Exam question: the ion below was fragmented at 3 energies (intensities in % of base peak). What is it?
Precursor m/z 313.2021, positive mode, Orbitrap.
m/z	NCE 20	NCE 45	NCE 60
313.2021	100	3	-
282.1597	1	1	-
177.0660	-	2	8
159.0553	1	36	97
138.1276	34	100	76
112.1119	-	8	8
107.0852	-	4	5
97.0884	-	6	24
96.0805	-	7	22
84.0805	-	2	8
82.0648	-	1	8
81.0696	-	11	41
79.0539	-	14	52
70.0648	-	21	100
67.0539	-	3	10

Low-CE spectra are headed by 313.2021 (C18H25N4O+); high-CE spectra are headed by 70.0648 (C4H8N+).
ADDUCT	[M+H]+
FORMULA	C18H24N4O
NAME	granisetron
SMILES	CN1C2CCCC1CC(NC(=O)c1nn(C)c3ccccc13)C2
